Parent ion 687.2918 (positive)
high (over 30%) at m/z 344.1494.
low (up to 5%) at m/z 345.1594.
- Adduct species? [2M+H]+
- What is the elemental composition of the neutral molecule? C19H21NO5
- Product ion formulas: 344.1494 C19H22NO5+
- Which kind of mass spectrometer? Bruker timsTOF Pro 2
- CE: 20 eV
- CCS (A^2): 256.8
